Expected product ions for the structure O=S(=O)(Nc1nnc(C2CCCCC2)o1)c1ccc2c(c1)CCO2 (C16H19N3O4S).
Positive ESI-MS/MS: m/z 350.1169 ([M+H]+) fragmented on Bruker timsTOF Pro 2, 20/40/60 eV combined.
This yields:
**>30%** 183.0117 [C8H7O3S+],350.1175 [C16H20N3O4S+],119.0500 [C8H7O+],135.0450,91.0551 [C7H7+]
